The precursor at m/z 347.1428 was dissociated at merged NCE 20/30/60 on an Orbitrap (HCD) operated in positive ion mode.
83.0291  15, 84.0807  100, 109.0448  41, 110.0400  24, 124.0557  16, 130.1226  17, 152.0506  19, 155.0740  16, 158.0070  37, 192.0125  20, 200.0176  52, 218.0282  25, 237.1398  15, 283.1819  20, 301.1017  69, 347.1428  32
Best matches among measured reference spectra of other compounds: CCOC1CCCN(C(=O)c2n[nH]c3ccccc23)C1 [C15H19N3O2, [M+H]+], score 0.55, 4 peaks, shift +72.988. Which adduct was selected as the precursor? [M+H]+. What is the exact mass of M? 346.1363. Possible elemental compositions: C10H18N8O6 (+1.7 ppm), C15H23FN2O4S (-2.1 ppm), C16H24FO5P (+2.8 ppm), C19H15FN6 (+3.8 ppm), C23H19FO2 (-4.0 ppm); 41 CHNOPSFCl formulas within 5 ppm. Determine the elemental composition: C15H23FN2O4S. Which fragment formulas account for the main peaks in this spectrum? 301.1017 C13H18FN2O3S+, 200.0176 C8H7FNO2S+, 158.0070 C6H5FNOS+, 109.0448 C7H6F+, 84.0807 C5H10N+. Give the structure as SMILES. CCOC1CCCN(S(=O)(=O)c2cc(F)ccc2NCCO)C1.
